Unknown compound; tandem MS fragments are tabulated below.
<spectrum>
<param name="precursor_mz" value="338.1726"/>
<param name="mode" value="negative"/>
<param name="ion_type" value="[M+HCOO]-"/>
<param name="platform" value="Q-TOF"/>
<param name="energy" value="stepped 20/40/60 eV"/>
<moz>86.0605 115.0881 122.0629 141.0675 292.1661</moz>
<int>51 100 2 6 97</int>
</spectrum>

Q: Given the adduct [M+HCOO]-, what is the neutral mass? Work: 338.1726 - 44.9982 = 293.1744 Da.
Accurate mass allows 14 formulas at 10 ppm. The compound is C15H23N3O3 (+1.6 ppm, 6 rings plus double bonds).
Working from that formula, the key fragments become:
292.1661 C15H22N3O3-, loss of formic acid from the adduct (CH2O2)
141.0675 C6H9N2O2-, loss of C10H15NO3
115.0881 C5H11N2O-, loss of C11H13NO4
86.0605 C4H8NO-, loss of C12H16N2O4
Structural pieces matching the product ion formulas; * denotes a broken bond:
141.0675 *C(=O)NCC(C)(C)C(N)=O
115.0881 *NCC(C)(C)C(N)=O
86.0605 *C(C)(C)C(N)=O
What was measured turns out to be CCOc1ccccc1CNC(=O)NCC(C)(C)C(N)=O, i.e. C15H23N3O3.
